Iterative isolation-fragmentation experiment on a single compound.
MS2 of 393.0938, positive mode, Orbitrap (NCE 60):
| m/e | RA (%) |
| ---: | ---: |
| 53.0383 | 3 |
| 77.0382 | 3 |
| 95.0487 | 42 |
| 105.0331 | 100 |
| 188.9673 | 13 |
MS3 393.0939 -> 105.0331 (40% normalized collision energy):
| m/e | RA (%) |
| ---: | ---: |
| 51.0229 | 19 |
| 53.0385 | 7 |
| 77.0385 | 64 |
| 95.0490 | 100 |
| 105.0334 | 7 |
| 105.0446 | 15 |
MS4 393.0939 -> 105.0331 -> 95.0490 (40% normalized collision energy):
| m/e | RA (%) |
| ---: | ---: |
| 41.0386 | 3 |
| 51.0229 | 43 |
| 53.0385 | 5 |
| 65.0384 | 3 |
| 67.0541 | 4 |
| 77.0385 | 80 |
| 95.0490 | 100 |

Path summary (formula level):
C18H21N2O4S2+ -(C11H16N2O3S2)-> C7H5O+
{"adduct": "[M+H]+", "formula": "C18H20N2O4S2", "smiles": "CS(=O)(=O)c1csc(C(=O)N2CCC(NC(=O)c3ccccc3)CC2)c1"}
